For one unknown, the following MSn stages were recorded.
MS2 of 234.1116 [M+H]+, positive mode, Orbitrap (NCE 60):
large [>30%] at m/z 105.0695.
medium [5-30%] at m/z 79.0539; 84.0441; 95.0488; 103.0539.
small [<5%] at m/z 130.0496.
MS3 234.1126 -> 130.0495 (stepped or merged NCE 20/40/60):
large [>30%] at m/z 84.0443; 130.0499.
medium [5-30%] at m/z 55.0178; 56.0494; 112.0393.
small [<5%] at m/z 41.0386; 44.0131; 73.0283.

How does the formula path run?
C13H16NO3+ -(C8H8)-> C5H8NO3+
FORMULA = C13H15NO3
SMILES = CC(c1ccccc1)N1CC(C(=O)O)CC1=O
NAME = 5-oxo-1-(1-phenylethyl)pyrrolidine-3-carboxylic acid
